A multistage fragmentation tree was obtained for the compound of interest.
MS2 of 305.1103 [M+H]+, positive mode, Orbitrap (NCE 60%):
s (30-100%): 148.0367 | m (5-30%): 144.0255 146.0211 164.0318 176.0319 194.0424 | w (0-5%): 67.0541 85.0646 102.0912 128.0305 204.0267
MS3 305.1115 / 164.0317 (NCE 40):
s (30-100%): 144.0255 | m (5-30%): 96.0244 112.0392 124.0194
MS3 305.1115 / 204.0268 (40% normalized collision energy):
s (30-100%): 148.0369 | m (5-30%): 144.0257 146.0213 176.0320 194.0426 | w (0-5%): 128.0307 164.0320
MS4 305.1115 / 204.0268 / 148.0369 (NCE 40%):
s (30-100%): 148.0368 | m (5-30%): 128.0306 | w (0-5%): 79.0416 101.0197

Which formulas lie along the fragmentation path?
C13H16F3N2O3+, minus C7H11NO2 gives C6H5F3NO+
C13H16F3N2O3+, minus C5H11NO gives C8H5F3NO2+, minus C2O2 gives C6H5F3N+
Which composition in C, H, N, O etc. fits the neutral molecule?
C13H15F3N2O3
Output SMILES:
O=C(Cn1cccc(C(F)(F)F)c1=O)NCC1CCCO1
